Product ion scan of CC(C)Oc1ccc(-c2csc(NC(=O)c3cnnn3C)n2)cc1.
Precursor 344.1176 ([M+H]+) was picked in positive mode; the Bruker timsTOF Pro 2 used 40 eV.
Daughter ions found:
| m/z | rel. int. |
|---|---|
| 219.0230 | 999 |
| 261.0698 | 207 |
| 84.0564 | 137 |
| 205.0438 | 90 |
| 151.0219 | 74 |
| 123.0273 | 24 |
